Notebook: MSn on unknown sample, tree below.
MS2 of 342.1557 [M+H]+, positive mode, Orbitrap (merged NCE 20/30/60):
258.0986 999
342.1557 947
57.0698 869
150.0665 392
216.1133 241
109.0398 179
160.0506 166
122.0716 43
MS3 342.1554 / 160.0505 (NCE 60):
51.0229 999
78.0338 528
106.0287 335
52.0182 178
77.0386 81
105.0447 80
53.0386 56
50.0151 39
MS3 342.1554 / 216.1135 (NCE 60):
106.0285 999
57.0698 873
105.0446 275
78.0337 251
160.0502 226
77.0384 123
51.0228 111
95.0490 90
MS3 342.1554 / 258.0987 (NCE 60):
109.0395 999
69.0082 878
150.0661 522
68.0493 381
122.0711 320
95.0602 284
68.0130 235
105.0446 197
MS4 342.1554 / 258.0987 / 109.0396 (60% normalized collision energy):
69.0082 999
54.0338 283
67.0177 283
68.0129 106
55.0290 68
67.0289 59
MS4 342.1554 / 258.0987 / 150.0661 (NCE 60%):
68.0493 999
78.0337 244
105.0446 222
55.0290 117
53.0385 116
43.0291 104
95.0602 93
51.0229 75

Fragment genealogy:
C17H20N5O3+, minus C9H14N2O2 gives C8H6N3O+
C17H20N5O3+, minus C5H6N2O2 gives C12H14N3O+
C17H20N5O3+, minus C5H8O gives C12H12N5O2+, minus C7H7N3O gives C5H5N2O+
C17H20N5O3+, minus C5H8O gives C12H12N5O2+, minus C5H4N2O gives C7H8N3O+
Question: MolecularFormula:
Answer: C17H19N5O3
Question: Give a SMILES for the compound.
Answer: Cc1cc(=O)nc(-n2nc(-c3ccco3)cc2NC(=O)C(C)(C)C)[nH]1
Question: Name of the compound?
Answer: N-(3-(furan-2-yl)-1-(4-methyl-6-oxo-1,6-dihydropyrimidin-2-yl)-1H-pyrazol-5-yl)pivalamide
